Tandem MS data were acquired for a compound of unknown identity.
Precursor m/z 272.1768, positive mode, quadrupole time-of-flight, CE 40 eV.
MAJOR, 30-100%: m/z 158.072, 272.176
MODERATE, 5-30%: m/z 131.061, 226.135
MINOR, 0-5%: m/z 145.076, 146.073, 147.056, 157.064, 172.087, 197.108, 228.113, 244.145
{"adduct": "[M+H]+", "formula": "C16H21N3O", "groups": "aniline nitrogen; benzene ring; piperidine; pyrimidine", "smiles": "CCOC1(C)CCN(c2ncnc3ccccc23)CC1"}
